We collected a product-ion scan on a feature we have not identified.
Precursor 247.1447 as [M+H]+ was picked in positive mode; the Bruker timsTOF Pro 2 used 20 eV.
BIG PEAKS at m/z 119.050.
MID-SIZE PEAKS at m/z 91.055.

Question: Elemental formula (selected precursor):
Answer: C14H19N2O2+
Question: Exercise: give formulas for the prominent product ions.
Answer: 119.050 C8H7O+; 91.055 C7H7+
Question: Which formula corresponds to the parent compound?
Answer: C14H18N2O2
Question: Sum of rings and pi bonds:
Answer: 7
Question: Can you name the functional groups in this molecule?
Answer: amide; lactam; benzene ring
Question: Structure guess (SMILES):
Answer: Cc1ccccc1C(=O)N(C)C1CCN(C)C1=O
